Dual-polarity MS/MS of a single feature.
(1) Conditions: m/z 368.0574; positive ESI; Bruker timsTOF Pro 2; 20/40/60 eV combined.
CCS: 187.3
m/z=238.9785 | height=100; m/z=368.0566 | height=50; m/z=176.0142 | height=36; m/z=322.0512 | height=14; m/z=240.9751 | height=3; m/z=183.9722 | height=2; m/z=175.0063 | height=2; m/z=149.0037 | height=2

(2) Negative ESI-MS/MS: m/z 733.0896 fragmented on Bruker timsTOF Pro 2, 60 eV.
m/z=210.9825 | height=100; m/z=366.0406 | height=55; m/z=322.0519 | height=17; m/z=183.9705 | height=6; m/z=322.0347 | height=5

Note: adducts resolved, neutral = 367.0501 from 368.0574 as [M+H]+; 367.0484 from 733.0896 as [2M-H]-.
Proposed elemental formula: C16H15Cl2N3O3
Which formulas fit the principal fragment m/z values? from the [M+H]+ precursor, 322.0512 C15H14Cl2N3O+; 238.9785 C10H5Cl2N2O+
Which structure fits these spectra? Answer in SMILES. C(=O)(O)C1(C)CCN(C(=O)c2ccn(-c3ccc(Cl)c(Cl)c3)n2)C1
